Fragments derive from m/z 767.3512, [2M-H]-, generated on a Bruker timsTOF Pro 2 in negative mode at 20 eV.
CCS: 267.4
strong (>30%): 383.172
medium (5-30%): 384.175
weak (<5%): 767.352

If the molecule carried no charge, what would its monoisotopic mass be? 384.1798
Anyone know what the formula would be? C20H24N4O4
Product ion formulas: 383.172 C20H23N4O4-
Sum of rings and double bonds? 11
